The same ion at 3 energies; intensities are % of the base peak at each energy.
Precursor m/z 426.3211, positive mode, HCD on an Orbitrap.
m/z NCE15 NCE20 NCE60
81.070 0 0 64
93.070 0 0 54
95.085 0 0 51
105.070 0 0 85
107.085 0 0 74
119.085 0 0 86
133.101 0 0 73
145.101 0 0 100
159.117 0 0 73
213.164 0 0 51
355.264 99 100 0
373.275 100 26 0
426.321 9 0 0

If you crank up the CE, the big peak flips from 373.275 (C24H37O3+) to 145.101 (C11H13+).
1. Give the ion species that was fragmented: [M+NH4]+
2. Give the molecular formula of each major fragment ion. 373.275 C24H37O3+; 355.264 C24H35O2+; 213.164 C16H21+; 159.117 C12H15+; 145.101 C11H13+; 133.101 C10H13+; 119.085 C9H11+; 107.085 C8H11+
3. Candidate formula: C24H40O5
4. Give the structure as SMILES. CC(CCC(=O)O)C1CCC2C3C(O)CC4CC(O)CCC4(C)C3CC(O)C12C
